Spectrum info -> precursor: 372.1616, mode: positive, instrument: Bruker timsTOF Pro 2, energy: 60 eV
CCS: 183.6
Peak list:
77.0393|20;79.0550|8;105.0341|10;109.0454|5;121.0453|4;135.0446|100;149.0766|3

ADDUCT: [M+H]+
FORMULA: C21H22FNO4
SMILES: C(c1ccc2c(c1)OCO2)N(C)C(=O)C1(c2ccc(F)cc2)CCOCC1
NAME: N-[(1,3-dioxaindan-5-yl)methyl]-4-(4-fluorophenyl)-N-methyloxane-4-carboxamide
